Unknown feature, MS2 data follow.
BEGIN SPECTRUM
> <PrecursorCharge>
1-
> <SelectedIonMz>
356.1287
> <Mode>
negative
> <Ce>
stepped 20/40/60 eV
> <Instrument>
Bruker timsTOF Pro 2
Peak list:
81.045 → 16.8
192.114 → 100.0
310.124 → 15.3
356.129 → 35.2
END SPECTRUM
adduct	[M+HCOO]-
neutral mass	311.1304
neutral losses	CH2O2 (formic acid from the adduct) to 310.124
formula	C14H21N3O3S
rdbe	6
smiles	Cc1c(C(=O)NC2CCCC2)cnn1C1CCS(=O)(=O)C1
